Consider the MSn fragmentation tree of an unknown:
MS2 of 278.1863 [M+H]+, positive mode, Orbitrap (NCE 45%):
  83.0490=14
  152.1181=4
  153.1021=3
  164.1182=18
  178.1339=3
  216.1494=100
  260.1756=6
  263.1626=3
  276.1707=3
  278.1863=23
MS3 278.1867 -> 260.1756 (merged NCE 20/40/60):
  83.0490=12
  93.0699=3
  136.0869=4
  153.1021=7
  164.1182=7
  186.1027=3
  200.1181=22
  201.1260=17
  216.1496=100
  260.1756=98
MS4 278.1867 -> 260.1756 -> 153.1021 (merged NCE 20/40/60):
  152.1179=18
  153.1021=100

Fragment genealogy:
C15H24N3O2+ -(H2O)-> C15H22N3O+
Determine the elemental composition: C15H23N3O2. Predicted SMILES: Cc1cc(C(C)C)nc(N2CCC(CC(=O)O)CC2)n1.
